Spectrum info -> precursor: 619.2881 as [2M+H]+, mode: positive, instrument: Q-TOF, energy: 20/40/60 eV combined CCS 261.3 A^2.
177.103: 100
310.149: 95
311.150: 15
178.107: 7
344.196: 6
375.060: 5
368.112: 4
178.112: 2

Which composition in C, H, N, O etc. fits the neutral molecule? C14H17F2N5O
Can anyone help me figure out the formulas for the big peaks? 177.103 C10H13N2O+
Substance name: 3-cyclohexyl-N-[1-(difluoromethyl)-1H-pyrazol-4-yl]-1H-pyrazole-5-carboxamide
What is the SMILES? O=C(Nc1cnn(C(F)F)c1)c1cc(C2CCCCC2)n[nH]1
